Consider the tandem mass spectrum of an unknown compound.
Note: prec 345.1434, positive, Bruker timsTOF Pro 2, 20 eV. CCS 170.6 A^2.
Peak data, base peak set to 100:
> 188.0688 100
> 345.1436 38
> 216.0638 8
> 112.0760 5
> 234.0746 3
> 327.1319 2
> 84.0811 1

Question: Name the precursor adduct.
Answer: [M+H]+
Question: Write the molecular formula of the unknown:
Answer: C16H19F3N2O3
Question: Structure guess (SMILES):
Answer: CC(C)(C(=O)N1CCCC(C(=O)O)C1)c1cccc(C(F)(F)F)n1
